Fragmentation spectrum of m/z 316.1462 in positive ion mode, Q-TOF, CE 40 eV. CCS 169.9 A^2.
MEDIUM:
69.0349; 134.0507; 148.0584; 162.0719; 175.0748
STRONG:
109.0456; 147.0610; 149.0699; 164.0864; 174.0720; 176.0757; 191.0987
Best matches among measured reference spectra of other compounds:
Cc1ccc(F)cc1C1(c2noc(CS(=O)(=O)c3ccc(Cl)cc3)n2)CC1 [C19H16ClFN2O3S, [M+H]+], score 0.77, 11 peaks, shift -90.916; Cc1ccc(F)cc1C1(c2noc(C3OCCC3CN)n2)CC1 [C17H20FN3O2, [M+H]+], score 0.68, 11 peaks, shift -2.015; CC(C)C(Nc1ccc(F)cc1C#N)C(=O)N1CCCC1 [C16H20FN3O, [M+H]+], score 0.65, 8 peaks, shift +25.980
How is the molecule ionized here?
[M+H]+
Formulas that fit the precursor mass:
C12H21F4N3S (-1.0 ppm), C17H18FN3O2 (+2.0 ppm), C10H23F2N5S2 (+8.3 ppm); 34 CHNOPSFCl formulas within 10 ppm
Provide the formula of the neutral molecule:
C17H18FN3O2
RDBE:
10
What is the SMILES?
O=C(NCc1nc(C2(c3cc(F)ccc3C)CC2)no1)C1CC1
